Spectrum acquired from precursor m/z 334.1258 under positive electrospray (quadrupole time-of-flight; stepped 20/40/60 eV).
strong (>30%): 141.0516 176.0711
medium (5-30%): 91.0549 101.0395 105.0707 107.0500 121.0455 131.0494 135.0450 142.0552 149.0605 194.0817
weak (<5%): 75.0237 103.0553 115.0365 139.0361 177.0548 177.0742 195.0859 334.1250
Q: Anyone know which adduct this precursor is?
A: [M+H]+
Q: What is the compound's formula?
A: C18H17F2NO3
Q: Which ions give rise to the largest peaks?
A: 194.0817 C10H12NO3+, 177.0548 C10H9O3+, 176.0711 C10H10NO2+, 141.0516 C8H7F2+, 131.0494 C9H7O+, 115.0365 C6H5F2+
Q: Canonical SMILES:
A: CC(NC(=O)CCc1ccc(C(=O)O)cc1)c1ccc(F)c(F)c1
